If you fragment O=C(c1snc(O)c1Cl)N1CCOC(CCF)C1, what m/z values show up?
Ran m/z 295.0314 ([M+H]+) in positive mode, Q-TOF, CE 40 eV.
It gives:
90.9409 82
118.9357 75
134.0983 35
161.9416 999
205.9682 28
Ion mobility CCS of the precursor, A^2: 159.0
